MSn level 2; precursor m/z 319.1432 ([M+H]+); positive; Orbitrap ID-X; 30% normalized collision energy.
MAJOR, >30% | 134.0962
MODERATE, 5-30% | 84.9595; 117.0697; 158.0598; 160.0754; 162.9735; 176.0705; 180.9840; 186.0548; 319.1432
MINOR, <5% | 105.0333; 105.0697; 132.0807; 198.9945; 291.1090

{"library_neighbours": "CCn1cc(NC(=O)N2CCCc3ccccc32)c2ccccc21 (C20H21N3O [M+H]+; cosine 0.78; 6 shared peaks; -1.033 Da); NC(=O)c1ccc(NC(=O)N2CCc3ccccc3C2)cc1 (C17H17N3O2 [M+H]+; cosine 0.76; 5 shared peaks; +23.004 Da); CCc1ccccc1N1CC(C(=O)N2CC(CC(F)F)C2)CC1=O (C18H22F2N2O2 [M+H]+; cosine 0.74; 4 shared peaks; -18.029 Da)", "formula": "C20H18N2O2", "fragments": "186.0548 C11H8NO2+; 160.0754 C10H10NO+; 134.0962 C9H12N+", "smiles": "O=C(Cc1cc(-c2ccccc2)on1)N1CCc2ccccc2C1"}
